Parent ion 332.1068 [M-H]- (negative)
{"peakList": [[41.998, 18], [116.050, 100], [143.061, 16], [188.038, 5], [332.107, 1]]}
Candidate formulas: C19H15F4N (0.0 ppm), C16H19N3O3S (-1.9 ppm), C17H20NO4P (+3.2 ppm); 35 CHNOPSFCl formulas within 5 ppm
Determine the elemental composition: C16H19N3O3S
Compound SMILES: O=C(NCC1CCCS(=O)(=O)C1)c1ccnn1-c1ccccc1
MS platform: Orbitrap ID-X
Which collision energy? 30% (normalized)
